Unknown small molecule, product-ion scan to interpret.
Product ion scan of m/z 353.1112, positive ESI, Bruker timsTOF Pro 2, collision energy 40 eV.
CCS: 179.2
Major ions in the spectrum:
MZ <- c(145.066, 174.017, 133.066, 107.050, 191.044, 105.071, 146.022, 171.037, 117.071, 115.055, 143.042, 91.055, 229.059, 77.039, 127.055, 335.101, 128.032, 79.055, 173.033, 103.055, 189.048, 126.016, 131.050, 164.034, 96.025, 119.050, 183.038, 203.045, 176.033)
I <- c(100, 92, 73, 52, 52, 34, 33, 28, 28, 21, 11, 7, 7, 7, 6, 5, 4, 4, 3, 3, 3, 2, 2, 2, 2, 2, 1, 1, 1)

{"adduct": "[M+H]+", "neutral_mass": "352.1035", "precursor_ion": "C17H16F3N2O3+", "fragments": "335.101 C17H14F3N2O2+; 229.059 C10H8F3N2O+; 191.044 C7H6F3N2O+; 174.017 C7H3F3NO+; 173.033 C7H4F3N2+; 146.022 C6H3F3N+; 77.039 C6H5+", "neutral_losses": "H2O (water) to 335.101", "diagnostic_ions": "77.039 = phenyl", "formula": "C17H15F3N2O3", "rdbe": "10", "groups": "amide, alcohol, benzene ring, pyridine, trifluoromethyl", "smiles": "O=C(NC1(CO)COc2ccccc2C1)c1ccc(C(F)(F)F)nc1"}
